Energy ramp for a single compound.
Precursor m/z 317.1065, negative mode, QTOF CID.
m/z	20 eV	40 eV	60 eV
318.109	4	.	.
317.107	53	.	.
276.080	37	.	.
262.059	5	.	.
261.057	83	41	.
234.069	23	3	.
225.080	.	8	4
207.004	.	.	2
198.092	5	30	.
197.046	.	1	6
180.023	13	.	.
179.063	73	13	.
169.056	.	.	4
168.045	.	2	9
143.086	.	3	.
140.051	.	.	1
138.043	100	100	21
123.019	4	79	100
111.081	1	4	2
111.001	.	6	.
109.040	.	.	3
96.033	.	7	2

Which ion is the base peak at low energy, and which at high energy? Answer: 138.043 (C6H6N2O2-) and 123.019 (C5H3N2O2-), respectively.
ADDUCT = [M-H]-
FRAGMENTS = 276.080 C15H15ClNO2-; 261.057 C14H12ClNO2-; 180.023 C9H7ClNO-; 179.063 C11H12Cl-; 138.043 C6H6N2O2-; 123.019 C5H3N2O2-
FORMULA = C17H19ClN2O2
SMILES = O=C(Nc1c(C)noc1C)C1(c2cccc(Cl)c2)CCCC1
